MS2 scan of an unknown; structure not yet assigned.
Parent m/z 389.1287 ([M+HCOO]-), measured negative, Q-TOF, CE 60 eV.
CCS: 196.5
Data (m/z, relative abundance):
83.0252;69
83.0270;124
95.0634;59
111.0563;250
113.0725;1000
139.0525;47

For [M+HCOO]- the neutral molecule weighs 389.1287 - 44.9982 = 344.1305.
Mass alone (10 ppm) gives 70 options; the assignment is C17H20N4O2S, error -0.6 ppm, RDBE 10.
Fragments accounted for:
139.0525 C6H7N2O2-, loss of C12H14N2O2S
113.0725 C5H9N2O-, loss of C13H12N2O3S
111.0563 C5H7N2O-, loss of C13H14N2O3S
83.0252 C3H3N2O-, loss of C15H18N2O3S
The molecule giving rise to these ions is Cc1nc(-c2ccccc2)sc1CNC(=O)NCC(=O)NC1CC1 (C17H20N4O2S).
